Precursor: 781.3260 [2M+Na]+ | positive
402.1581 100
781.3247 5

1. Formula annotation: C17H25N5O3S
2. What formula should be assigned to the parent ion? C34H50N10NaO6S2+
3. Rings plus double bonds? 8
4. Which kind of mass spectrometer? Bruker timsTOF Pro 2
5. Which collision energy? 20 eV
6. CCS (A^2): 268.0
